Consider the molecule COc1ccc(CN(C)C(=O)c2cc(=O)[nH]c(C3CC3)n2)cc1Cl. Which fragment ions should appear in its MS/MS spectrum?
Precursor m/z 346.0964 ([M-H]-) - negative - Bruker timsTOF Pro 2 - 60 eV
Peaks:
major (above 30% of base peak)	151.991,168.022 [C8H7ClNO-]
moderate (5-30%)	67.008,126.995 [C6H4ClO-],134.049,135.057 [C7H7N2O-],154.006,178.008 [C9H5ClNO-],188.047 [C9H6N3O2-]
minor (below 5%)	132.045 [C8H6NO-],133.040 [C7H5N2O-],135.060
